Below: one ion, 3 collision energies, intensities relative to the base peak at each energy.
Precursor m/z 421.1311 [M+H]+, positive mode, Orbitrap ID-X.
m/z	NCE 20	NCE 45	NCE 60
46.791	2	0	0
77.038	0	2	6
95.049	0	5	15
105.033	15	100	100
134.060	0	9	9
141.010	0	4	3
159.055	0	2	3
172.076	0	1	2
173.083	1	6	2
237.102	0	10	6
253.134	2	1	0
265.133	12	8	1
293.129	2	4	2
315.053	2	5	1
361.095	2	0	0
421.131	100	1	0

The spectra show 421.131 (C24H22ClN2O3+) as the strongest signal at low energy, with 105.033 (C7H5O+) taking its place at high energy.
FRAGMENTS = 265.133 C17H17N2O+, 105.033 C7H5O+, 95.049 C6H7O+
FORMULA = C24H21ClN2O3
SMILES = O=C(COc1ccc(Cl)cc1)Nc1ccc2c(c1)N(C(=O)c1ccccc1)CCC2
NAME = N-(1-benzoyl-1,2,3,4-tetrahydroquinolin-7-yl)-2-(4-chlorophenoxy)acetamide
